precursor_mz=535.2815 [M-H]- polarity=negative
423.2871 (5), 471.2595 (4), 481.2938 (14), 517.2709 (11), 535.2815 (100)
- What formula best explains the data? C30H45ClO6
- Major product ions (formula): 517.2709 C30H42ClO5-, 481.2938 C30H41O5-
- NP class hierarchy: Terpenoids; Triterpenoids; Oleanane triterpenoids
- Exam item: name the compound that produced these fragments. Senegenin
- What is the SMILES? C1(C)(C(=O)O)C(O)C(O)CC2(C)C3CC(CCl)C4=C(CCC5(C(=O)O)CCC(C)(C)CC45)C3(C)CCC21
- Source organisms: Polygala senega, Bredemeyera floribunda
- Instrument: Orbitrap ID-X
- CE: merged NCE 20/45/60
